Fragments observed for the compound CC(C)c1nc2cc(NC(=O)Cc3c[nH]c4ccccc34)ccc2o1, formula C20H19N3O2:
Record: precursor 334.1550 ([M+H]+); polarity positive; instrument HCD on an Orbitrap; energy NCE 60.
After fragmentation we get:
103.054 3
108.044 8
117.057 3
130.065 100
132.080 4
134.023 3
161.034 6
162.078 6
177.102 15
187.050 12
188.058 31
203.081 45
